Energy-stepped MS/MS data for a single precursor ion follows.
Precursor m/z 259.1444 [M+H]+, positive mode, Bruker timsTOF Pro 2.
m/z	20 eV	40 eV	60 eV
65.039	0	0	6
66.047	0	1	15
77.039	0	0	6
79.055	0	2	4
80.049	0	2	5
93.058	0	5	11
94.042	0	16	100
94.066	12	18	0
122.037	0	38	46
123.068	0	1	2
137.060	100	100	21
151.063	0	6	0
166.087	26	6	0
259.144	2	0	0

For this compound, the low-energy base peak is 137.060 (C8H9O2+) and the high-energy base peak is 94.042 (C6H6O+).
fragments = 166.087 C9H12NO2+, 137.060 C8H9O2+, 122.037 C7H6O2+, 94.066 C6H8N+, 94.042 C6H6O+, 93.058 C6H7N+, 66.047 C5H6+
formula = C15H18N2O2
smiles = N(C)(Cc1cccnc1)Cc1ccc(OC)c(O)c1
